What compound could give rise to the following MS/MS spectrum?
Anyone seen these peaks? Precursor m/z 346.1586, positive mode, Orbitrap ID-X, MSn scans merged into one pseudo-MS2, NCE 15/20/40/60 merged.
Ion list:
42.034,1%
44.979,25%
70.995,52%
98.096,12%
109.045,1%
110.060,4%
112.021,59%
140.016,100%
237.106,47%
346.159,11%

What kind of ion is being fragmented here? [M+H]+
Molecular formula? C18H23N3O2S
SMILES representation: Cc1nc(C)c(C(=O)N2CCC(COc3ncccc3C)CC2)s1
